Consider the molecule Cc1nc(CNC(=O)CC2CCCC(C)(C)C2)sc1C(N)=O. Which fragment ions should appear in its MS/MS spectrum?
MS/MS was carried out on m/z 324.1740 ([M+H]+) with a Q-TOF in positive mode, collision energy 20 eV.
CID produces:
<peaks>
69.071 2.5 <C5H9+>
83.086 2.5 <C6H11+>
125.133 9.7 <C9H17+>
153.128 10.4 <C10H17O+>
155.028 20.4 <C6H7N2OS+>
172.054 100.0 <C6H10N3OS+>
324.175 71.3 <C16H26N3O2S+>
</peaks>
